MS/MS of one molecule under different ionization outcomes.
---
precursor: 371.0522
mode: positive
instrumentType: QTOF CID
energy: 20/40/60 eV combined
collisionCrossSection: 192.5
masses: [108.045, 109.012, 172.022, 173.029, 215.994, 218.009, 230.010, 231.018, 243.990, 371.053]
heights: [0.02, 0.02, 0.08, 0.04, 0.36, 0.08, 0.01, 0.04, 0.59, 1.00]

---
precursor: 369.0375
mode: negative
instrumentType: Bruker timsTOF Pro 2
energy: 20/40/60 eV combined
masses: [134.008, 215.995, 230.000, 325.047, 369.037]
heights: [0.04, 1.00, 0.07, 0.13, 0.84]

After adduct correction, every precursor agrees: 370.0449 from 371.0522 as [M+H]+; 370.0448 from 369.0375 as [M-H]-.
formula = C18H14N2O3S2
fragments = from the [M-H]- precursor, 325.047 C17H13N2OS2-, 215.995 C11H6NS2-, 134.008 C7H4NS-
smiles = O=C(O)C1C2CN(C(=O)c3ccc(-c4nc5ccccc5s4)s3)CC21
